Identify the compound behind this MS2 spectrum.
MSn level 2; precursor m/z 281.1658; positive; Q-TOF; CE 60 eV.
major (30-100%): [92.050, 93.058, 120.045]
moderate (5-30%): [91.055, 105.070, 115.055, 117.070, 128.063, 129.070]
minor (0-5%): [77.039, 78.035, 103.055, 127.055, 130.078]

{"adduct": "[M+H]+", "neutral_mass": "280.1576", "diagnostic_ions": "91.055 = benzyl/tropylium; 77.039 = phenyl", "formula": "C18H20N2O", "smiles": "O=C(Cc1cccnc1)NCCC1Cc2ccccc2C1", "name": "N-[2-(2,3-dihydro-1H-inden-2-yl)ethyl]-2-(pyridin-3-yl)acetamide"}
